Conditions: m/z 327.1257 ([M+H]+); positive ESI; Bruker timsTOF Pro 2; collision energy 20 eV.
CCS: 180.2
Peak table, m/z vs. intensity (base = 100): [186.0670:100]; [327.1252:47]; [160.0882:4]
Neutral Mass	326.1179
Formula	C17H15FN4O2
Smiles	COc1ccc(F)cc1NC(=O)c1cnn(-c2ccccn2)c1C
